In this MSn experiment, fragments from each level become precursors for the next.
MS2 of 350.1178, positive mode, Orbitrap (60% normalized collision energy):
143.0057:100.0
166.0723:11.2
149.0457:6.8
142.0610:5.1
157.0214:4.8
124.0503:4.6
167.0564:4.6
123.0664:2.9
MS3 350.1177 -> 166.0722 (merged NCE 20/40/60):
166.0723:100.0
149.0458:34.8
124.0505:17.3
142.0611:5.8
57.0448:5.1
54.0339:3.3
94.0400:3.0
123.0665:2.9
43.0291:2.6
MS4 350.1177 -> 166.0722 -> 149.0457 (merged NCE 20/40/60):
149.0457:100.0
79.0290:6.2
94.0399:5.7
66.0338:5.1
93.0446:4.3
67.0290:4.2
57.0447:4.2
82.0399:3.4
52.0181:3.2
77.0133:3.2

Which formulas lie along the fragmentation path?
C16H18ClFN5O+ -(C10H10ClF)-> C6H8N5O+ -(H3N)-> C6H5N4O+
Adduct	[M+H]+
Formula	C16H17ClFN5O
Smiles	CC(C)C(Nc1nc2c(cnn2C)c(=O)[nH]1)c1ccc(Cl)cc1F
